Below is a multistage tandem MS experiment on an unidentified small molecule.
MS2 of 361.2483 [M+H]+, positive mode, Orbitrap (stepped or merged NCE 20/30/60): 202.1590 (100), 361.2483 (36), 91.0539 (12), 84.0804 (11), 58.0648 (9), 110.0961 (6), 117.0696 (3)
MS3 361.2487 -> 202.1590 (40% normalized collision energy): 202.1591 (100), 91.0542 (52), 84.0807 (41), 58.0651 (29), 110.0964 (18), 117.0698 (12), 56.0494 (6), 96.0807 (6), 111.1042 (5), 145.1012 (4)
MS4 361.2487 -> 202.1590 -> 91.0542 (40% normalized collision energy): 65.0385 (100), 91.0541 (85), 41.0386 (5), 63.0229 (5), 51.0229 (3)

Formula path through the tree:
C21H33N2O3+ -(C7H13NO3)-> C14H20N+ -(C7H13N)-> C7H7+
{"formula": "C21H32N2O3", "smiles": "c1ccccc1CC1CCN(C(C)C(=O)NC(C(=O)O)C(C)CC)CC1"}
